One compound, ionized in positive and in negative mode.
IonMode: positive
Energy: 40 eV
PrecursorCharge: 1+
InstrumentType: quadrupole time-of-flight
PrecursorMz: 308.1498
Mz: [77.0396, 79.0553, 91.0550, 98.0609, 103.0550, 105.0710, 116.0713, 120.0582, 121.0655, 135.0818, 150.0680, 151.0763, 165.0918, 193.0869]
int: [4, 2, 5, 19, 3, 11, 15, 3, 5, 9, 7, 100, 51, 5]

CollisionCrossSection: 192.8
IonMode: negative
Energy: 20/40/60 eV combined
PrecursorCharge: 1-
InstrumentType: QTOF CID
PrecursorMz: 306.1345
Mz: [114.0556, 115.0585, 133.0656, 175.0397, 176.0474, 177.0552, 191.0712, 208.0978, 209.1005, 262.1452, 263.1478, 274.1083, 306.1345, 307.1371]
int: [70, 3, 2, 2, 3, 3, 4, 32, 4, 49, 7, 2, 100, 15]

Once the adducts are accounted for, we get 307.1425 from 308.1498 as [M+H]+; 307.1418 from 306.1345 as [M-H]-.
Formula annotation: C16H21NO5. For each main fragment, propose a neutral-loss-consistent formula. from the [M-H]- precursor, 262.1452 C15H20NO3-, 208.0978 C11H14NO3-, 191.0712 C11H11O3-, 177.0552 C10H9O3-, 114.0556 C5H8NO2-. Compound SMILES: COc1cc(CCC(=O)N2CCC(C(=O)O)C2)cc(OC)c1.
